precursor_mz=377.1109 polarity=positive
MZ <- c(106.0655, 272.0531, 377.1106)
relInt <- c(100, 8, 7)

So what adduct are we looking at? [M+H]+
Determine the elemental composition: C17H20N4O2S2
Precursor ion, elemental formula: C17H21N4O2S2+
Structure, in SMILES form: CCCn1c(SCCc2ccncc2)nc2cc(S(N)(=O)=O)ccc21
MS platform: Bruker timsTOF Pro 2
Which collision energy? 20 eV
Collision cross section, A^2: 182.0
